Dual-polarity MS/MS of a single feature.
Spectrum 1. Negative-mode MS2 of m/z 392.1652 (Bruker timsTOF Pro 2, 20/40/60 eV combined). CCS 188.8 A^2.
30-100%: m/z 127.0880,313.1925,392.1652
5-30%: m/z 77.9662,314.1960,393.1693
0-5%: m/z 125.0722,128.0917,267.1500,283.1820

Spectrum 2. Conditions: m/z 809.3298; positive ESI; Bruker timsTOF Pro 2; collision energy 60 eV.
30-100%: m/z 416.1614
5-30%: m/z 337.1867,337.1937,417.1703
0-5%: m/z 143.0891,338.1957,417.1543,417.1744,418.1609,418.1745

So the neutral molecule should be 393.1725 from 392.1652 as [M-H]-, 393.1703 from 809.3298 as [2M+Na]+.
Q: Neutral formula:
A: C19H27N3O4S
Q: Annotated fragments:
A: from the [2M+Na]+ precursor, 416.1614 C19H27N3NaO4S+
Q: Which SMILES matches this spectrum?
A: NS(=O)(=O)N1CCC(C(=O)NC2c3ccccc3CC23CCOCC3)CC1
